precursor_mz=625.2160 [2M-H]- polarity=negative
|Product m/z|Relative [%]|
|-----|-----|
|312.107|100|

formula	C15H17F2NO4
instrument	Bruker timsTOF Pro 2
collision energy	20 eV
ccs	233.3
